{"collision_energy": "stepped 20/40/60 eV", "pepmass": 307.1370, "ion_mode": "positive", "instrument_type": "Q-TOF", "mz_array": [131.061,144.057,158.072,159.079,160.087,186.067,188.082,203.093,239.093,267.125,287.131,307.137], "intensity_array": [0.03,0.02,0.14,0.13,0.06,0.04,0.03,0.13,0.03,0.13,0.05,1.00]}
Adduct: [M+H]+
Formula: C15H16F2N4O
Smiles: Cn1cc(-c2cncc(C(=O)NC3CCCC3(F)F)c2)cn1
